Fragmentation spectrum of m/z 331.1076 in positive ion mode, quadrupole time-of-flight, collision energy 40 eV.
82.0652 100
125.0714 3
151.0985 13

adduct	[M+H]+
candidate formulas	C7H17Cl2FN10 (+1.4 ppm), C15H15ClN6O (+2.2 ppm), C11H20ClFN2O6 (+2.8 ppm), C17H21ClF2S (-5.2 ppm), C10H17F3N4O3S (+9.0 ppm); 78 CHNOPSFCl formulas within 10 ppm
formula	C15H15ClN6O
fragments	151.0985 C7H11N4+; 82.0652 C5H8N+
smiles	Clc1ccccc1-c1nnc(CN2CCC(n3cncn3)C2)o1
